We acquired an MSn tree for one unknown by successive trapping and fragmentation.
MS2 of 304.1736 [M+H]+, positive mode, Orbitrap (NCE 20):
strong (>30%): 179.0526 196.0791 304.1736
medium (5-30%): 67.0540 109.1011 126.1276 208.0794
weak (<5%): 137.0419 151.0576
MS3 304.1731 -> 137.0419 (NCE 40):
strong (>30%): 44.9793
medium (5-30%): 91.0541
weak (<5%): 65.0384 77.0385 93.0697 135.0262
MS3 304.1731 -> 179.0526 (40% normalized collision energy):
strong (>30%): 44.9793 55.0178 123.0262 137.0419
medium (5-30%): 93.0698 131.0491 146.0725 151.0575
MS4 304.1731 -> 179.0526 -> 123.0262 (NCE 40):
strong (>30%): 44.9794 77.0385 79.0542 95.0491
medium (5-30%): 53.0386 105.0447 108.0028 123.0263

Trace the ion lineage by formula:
C18H26NOS+ -(C10H17NO)-> C8H9S+
C18H26NOS+ -(C8H15N)-> C10H11OS+ -(C3H4O)-> C7H7S+
1. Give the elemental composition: C18H25NOS
2. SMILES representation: Cc1ccc(SCCC(=O)NCCC2=CCCCC2)cc1
